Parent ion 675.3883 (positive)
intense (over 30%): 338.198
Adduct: [2M+H]+
Neutral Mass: 337.1903
Formula: C19H23N5O
Fragments: 338.198 C19H24N5O+
Instrument: Bruker timsTOF Pro 2
Collision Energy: 20 eV
Ccs: 268.2
